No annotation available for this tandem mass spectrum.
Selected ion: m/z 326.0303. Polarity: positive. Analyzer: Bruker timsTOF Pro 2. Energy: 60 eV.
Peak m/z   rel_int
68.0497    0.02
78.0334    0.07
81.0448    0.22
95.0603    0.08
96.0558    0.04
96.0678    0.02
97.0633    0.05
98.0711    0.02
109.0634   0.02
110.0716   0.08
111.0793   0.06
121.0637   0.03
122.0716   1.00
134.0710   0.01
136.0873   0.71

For [M+H]+ the neutral molecule weighs 326.0303 - 1.0073 = 325.0230.
Allowing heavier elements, C13H13BrFN3O fits at +1.3 ppm (RDBE 8).
Peak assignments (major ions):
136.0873 C7H10N3+, loss of C6H4BrFO
122.0716 C6H8N3+, loss of C7H6BrFO
110.0716 C5H8N3+, loss of C8H6BrFO
96.0558 C4H6N3+, loss of C9H8BrFO
81.0448 C4H5N2+, loss of C9H9BrFNO
Bond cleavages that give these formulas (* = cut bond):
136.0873 *Cc1nnc(C2CC2)n1C
122.0716 *c1nnc(C2CC2)n1C
110.0716 *c1nnc(C2CC2)n1*
96.0558 *Cc1nnc(*)n1C
Solution: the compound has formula C13H13BrFN3O and SMILES Cn1c(COc2cc(F)cc(Br)c2)nnc1C1CC1.
